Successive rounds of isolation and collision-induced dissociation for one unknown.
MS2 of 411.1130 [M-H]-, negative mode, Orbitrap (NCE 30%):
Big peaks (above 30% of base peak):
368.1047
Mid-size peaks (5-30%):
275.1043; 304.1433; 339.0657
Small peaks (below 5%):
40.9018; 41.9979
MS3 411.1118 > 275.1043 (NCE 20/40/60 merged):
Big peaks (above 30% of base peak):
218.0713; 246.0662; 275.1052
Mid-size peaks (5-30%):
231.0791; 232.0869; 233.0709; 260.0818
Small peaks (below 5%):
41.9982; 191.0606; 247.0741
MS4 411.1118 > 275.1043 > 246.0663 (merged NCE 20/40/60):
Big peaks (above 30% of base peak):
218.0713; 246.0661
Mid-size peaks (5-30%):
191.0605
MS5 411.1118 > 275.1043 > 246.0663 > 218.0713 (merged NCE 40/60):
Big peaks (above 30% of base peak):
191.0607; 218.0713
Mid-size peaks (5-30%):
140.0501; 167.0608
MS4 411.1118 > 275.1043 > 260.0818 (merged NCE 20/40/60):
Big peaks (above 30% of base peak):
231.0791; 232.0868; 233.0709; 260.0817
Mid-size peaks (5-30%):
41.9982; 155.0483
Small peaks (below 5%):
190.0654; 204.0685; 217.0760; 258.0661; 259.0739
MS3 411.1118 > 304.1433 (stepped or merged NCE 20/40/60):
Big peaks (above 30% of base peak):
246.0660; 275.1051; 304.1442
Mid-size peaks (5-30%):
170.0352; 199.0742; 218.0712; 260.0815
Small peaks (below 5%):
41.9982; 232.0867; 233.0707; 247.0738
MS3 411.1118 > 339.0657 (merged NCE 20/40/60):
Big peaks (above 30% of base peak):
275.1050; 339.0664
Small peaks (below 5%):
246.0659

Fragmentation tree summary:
C20H19N4O4S- -(CHNO3S)-> C19H18N3O-
{"formula": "C20H20N4O4S", "class": "Organoheterocyclic compounds / Benzimidazoles", "smiles": "CCn1c(=O)n(CC)c2cc(NC3=C(C(N)=O)S(=O)(=O)c4ccccc43)ccc21", "name": "3-[(1,3-DIETHYL-2-OXO-2,3-DIHYDRO-1H-1,3-BENZIMIDAZOL-5-YL)AMINO]-1,1-DIOXO-1H-1-BENZOTHIOPHENE-2-CARBOXAMIDE"}
